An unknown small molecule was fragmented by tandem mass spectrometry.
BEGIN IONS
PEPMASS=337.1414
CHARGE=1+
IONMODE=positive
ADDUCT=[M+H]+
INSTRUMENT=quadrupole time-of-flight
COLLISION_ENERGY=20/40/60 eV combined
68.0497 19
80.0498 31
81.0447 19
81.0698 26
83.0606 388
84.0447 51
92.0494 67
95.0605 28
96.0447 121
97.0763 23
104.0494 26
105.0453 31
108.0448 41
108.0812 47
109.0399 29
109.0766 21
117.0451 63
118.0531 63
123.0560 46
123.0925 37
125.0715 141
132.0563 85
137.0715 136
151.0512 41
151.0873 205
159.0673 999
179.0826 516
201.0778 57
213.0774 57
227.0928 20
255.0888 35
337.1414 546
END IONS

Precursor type [M+H]+; M(neutral) = 337.1414 - 1.0073 = 336.1341 Da.
Candidate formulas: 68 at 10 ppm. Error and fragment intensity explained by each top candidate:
C14H17FN6O3 -1.5 ppm, 99%
C17H16N6O2 +1.9 ppm, 100%
C15H21N4O3P -3.0 ppm, 99%
Fragment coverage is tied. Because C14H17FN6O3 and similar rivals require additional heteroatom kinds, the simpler C17H16N6O2 is chosen (+1.9 ppm; RDBE 13).
Interpretation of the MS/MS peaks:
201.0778 C10H9N4O+, loss of C7H8N2O
159.0673 C8H7N4+, loss of C9H10N2O2
151.0873 C8H11N2O+, loss of C9H6N4O
137.0715 C7H9N2O+, loss of C10H8N4O
125.0715 C6H9N2O+, loss of C11H8N4O
118.0531 C7H6N2+, loss of C10H11N4O2
117.0451 C7H5N2+, loss of C10H12N4O2
96.0447 C5H6NO+, loss of C12H11N5O
83.0606 C4H7N2+, loss of C13H10N4O2
Matched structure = 3-{5-[3-(3-cyclopropyl-1,2,4-oxadiazol-5-yl)propyl]-1,2,4-oxadiazol-3-yl}-1H-indazole, C17H16N6O2, c12ccccc1[nH]nc2-c1noc(CCCc2nc(C3CC3)no2)n1
